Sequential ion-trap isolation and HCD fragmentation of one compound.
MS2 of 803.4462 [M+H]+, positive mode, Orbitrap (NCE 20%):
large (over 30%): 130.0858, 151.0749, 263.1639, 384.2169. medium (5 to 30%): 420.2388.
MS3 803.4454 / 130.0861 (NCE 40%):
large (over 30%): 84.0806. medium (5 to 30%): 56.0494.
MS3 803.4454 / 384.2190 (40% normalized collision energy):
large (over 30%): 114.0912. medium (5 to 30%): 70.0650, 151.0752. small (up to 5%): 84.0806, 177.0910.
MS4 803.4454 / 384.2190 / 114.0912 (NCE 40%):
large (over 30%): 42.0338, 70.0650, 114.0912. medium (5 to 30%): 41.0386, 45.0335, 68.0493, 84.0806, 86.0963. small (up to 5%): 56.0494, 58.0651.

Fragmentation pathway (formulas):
C46H63N2O10+, minus C40H51NO8 gives C6H12NO2+
C46H63N2O10+, minus C23H33NO6 gives C23H30NO4+, minus C17H18O3 gives C6H12NO+
- Best-fit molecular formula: C46H62N2O10
- Identify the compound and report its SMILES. COc1ccc(CCC(OC(=O)C2CCCCN2C(=O)C(c2cc(OC)c(OC)c(OC)c2)C2CCCCC2)c2cccc(OCCN3CCOCC3)c2)cc1OC
- Can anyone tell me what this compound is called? SAFit2
